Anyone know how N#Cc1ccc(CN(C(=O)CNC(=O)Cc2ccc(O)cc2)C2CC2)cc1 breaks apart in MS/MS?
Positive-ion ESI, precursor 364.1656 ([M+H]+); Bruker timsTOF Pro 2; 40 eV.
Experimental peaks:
strong (>30%): 107.0497 116.0500 136.0762 173.1081
medium (5-30%): 91.0545 119.0497
weak (<5%): 77.0392 89.0391 156.0815 164.0715 192.0670
